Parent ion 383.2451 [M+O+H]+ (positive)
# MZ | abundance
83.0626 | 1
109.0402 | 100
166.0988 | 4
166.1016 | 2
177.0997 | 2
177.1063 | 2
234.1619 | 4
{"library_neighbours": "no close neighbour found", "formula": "C22H30N4O", "fragments": "234.1619 C13H20N3O+, 166.0988 C8H12N3O+, 109.0402 C5H5N2O+", "rdbe": "10", "smiles": "Cc1c(C(=O)NCC(C)N2CCc3ccccc3C2)cnn1C1CCCC1", "name": "1-cyclopentyl-5-methyl-N-[2-(1,2,3,4-tetrahydroisoquinolin-2-yl)propyl]-1H-pyrazole-4-carboxamide", "instrument": "Bruker timsTOF Pro 2", "collision_energy": "60 eV", "ccs": "201.0"}
